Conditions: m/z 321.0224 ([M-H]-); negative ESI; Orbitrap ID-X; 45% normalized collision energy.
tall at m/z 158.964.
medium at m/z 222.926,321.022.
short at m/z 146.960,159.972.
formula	C12H16Cl2N2O2S
smiles	CC1CCN(S(=O)(=O)Nc2cc(Cl)cc(Cl)c2)CC1
name	N-(3,5-dichlorophenyl)-4-methyl-1-piperidinesulfonamide
